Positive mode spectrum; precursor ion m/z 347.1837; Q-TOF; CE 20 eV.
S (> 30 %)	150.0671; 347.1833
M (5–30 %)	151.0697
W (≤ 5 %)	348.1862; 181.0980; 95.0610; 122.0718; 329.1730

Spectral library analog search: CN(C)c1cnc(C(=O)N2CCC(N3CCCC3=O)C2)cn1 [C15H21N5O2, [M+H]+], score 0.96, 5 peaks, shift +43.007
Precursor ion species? [M+H]+
What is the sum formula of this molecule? C16H22N6O3
Note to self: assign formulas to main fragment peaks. 329.1730 C16H21N6O2+, 181.0980 C9H13N2O2+, 150.0671 C7H8N3O+, 122.0718 C6H8N3+, 95.0610 C5H7N2+
Which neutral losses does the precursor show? H2O (water) to 329.1730
Identify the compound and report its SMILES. CCn1cc(OC2COCC2NC(=O)c2cnc(N(C)C)cn2)cn1
